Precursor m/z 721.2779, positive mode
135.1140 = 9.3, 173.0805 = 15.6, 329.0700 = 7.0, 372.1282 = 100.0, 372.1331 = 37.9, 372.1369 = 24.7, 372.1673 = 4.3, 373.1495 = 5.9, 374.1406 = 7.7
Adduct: [2M+Na]+
Formula: C20H19N3O3
Smiles: o1c2ccccc2c2nc(CN(CC(C)O)c3ccccc3)[nH]c(=O)c12
Instrument: Bruker timsTOF Pro 2
Collision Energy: 40 eV
Ccs: 258.0
